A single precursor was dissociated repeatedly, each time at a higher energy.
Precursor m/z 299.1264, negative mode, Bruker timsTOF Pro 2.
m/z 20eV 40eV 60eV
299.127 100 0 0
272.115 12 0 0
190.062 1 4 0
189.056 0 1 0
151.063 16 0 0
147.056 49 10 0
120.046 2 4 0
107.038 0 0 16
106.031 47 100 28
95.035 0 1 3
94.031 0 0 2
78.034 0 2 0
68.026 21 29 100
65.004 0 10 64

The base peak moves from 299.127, C14H15N6O2-, at the lowest energy to 68.026, C2H2N3-, at the highest.
- What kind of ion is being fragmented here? [M-H]-
- Main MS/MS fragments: 151.063 C6H7N4O-, 147.056 C8H7N2O-, 68.026 C2H2N3-, 65.004 C4HO-
- Which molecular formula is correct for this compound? C14H16N6O2
- Putative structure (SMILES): Cc1cc(C(=O)NCCCn2cncn2)c2c(C)noc2n1
